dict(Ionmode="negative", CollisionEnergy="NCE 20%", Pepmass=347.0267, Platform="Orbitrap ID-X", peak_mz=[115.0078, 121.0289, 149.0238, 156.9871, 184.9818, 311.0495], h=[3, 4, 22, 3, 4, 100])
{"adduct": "[M+Cl]-", "neutral_mass": "312.0569", "candidate_formulas": "C10H11F3N2O6 (+1.2 ppm), C16H12N2O3S (+1.4 ppm), C7H12F4N2O7 (-2.5 ppm); 42 CHNOPSFCl formulas within 5 ppm", "formula": "C16H12N2O3S", "smiles": "O=C(Nc1ccc2ncsc2c1)C1COc2ccccc2O1"}
